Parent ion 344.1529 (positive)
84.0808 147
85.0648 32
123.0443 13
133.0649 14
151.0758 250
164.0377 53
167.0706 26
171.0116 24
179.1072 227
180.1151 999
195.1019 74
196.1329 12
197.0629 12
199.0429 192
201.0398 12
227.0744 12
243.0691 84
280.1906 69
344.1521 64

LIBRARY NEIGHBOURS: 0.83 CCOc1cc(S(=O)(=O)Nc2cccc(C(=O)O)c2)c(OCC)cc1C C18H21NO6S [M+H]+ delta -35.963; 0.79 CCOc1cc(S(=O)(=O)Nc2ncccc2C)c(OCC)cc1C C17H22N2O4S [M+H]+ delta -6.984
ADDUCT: [M+H]+
CANDIDATE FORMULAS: C16H25NO5S (+0.8 ppm), C19H22ClN3O (+1.4 ppm), C17H27ClNO2P (-3.4 ppm), C17H26FNOS2 (+4.8 ppm); 49 CHNOPSFCl formulas within 10 ppm
FORMULA: C16H25NO5S
FRAGMENTS: 243.0691 C11H15O4S+; 199.0429 C9H11O3S+; 180.1151 C11H16O2+; 179.1072 C11H15O2+; 164.0377 C5H10NO3S+; 151.0758 C9H11O2+; 85.0648 C5H9O+; 84.0808 C5H10N+
SMILES: CCOc1cc(S(=O)(=O)NCC2CCCO2)c(OCC)cc1C
INSTRUMENT: Bruker timsTOF Pro 2
COLLISION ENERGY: 20 eV
CCS: 181.6
